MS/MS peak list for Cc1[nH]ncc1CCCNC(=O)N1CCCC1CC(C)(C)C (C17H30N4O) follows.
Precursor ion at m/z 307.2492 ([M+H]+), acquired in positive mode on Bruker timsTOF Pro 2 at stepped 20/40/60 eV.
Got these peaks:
m/z (Th)              relative abundance    Ion
69.070                138                   C5H9+
83.086                127                   C6H11+
84.083                45                    C5H10N+
95.061                189                   C5H7N2+
98.061                46                    C5H8NO+
98.097                28                    C6H12N+
112.076               46                    C6H10NO+
112.113               27                    C7H14N+
123.092               73                    C7H11N2+
126.092               51                    C7H12NO+
126.129               24                    C8H16N+
140.119               95                    C7H14N3+
142.160               843                   C9H20N+
166.098               113                   C8H12N3O+
168.139               1000                  C10H18NO+
307.250               506                   C17H31N4O+
